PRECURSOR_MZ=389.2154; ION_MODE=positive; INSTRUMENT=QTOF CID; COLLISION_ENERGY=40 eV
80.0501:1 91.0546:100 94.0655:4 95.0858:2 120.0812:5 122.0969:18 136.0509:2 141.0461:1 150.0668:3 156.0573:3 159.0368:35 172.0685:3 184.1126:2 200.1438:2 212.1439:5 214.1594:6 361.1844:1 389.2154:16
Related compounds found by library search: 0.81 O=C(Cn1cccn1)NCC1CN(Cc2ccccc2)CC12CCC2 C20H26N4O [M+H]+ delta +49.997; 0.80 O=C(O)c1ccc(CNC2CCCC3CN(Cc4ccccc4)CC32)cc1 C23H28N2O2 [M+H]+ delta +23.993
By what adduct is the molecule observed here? [M+H]+
Which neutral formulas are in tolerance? C23H30ClFN2 (-0.1 ppm), C20H33FO4S (-0.6 ppm), C21H26F2N4O (+1.7 ppm), C11H27F3N10S (-3.0 ppm), C19H32O8 (-4.1 ppm); 69 CHNOPSFCl formulas within 10 ppm
Give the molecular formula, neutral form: C21H26F2N4O
What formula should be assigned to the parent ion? C21H27F2N4O+
Substructure-indicative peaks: 91.0546 = benzyl/tropylium
Detected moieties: amide, tertiary amine, benzene ring, pyrrolidine, pyrazole
Putative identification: N-({6-benzyl-6-azaspiro[3.4]octan-8-yl}methyl)-3-(difluoromethyl)-1-methyl-1H-pyrazole-4-carboxamide
Structure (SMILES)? c1cccc(CN2CC(CNC(=O)c3cn(C)nc3C(F)F)C3(CCC3)C2)c1
